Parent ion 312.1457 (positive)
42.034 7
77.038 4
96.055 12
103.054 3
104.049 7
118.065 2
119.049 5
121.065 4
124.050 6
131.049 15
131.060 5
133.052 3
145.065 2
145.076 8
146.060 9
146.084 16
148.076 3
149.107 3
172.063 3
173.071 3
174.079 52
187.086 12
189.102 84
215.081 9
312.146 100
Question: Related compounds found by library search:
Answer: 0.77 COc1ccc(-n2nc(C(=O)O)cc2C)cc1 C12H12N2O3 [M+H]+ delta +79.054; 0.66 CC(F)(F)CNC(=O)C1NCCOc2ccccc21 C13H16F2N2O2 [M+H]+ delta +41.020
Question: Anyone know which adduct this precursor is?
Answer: [M+H]+
Question: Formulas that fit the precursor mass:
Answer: C16H17N5O2 (+0.6 ppm), C8H18F5N5O2 (+1.1 ppm), C13H26FNO2S2 (-1.5 ppm); 14 CHNOPSFCl formulas within 5 ppm
Question: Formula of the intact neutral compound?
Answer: C16H17N5O2
Question: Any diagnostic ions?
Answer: 77.038 = phenyl
Question: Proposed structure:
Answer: n1c(-c2ccc(OC)cc2)cc(C(=O)Nc2cnn(C)c2)n1C
Question: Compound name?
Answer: 3-(4-methoxyphenyl)-1-methyl-N-(1-methyl-1H-pyrazol-4-yl)-1H-pyrazole-5-carboxamide
Question: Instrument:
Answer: Orbitrap ID-X, MSn scans merged into one pseudo-MS2
Question: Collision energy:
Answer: stepped or merged NCE 20/40/45/60
